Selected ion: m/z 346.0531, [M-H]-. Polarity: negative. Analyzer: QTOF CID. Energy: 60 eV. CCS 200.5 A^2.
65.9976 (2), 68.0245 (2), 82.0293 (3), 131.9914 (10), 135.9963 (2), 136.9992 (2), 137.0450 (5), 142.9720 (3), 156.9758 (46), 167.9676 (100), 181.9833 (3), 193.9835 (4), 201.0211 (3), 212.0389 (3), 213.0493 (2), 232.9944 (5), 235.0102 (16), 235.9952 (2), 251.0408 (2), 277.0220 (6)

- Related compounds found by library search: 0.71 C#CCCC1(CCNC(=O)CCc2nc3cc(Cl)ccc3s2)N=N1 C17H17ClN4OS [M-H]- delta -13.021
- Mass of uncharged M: 347.0608
- what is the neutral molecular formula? C15H14ClN5OS
- For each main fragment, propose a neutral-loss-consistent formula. 235.0102 C11H8ClN2S-, 167.9676 C7H3ClNS-, 131.9914 C7H2NS-
- Elucidated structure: O=C(c1c[nH]nn1)N1CCC(c2nc3cc(Cl)ccc3s2)CC1
